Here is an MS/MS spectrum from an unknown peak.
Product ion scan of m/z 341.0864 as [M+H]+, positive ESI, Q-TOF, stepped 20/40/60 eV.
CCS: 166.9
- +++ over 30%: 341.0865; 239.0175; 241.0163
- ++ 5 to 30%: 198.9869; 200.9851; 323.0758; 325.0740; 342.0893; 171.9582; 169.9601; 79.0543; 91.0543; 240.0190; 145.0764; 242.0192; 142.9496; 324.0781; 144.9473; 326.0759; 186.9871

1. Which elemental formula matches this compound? C15H21BrN2O2
2. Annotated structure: Cc1nc(N2CCCC2C2COCCC2O)ccc1Br
3. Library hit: 3-[1-(5-bromo-6-methylpyridin-2-yl)pyrrolidin-2-yl]oxan-4-ol
